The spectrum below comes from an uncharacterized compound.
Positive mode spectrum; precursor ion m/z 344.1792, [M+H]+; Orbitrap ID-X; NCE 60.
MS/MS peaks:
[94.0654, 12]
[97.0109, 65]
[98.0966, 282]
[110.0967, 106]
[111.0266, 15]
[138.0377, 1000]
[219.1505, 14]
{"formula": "C19H25N3OS", "rdbe": "9", "groups": "tertiary amine, pyridine, piperidine, thiazole", "smiles": "Cc1cccnc1OCC1CCN(Cc2nc3c(s2)CCC3)CC1"}
